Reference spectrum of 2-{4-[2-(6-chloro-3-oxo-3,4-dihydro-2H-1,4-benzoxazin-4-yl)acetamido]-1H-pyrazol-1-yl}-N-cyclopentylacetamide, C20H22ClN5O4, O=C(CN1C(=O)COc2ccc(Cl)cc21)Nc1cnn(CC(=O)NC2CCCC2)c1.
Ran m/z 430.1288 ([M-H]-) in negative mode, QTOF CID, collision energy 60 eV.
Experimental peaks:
strong (>30%): 151.991 [C7H3ClNO-] 154.006 [C7H5ClNO-] 179.986 [C8H3ClNO2-] 182.001 [C8H5ClNO2-]
medium (5-30%): 116.013 [C7H2NO-] 150.011 [C8H5ClN-] 166.006 [C8H5ClNO-] 168.022 [C8H7ClNO-]
Ion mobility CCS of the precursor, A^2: 198.5
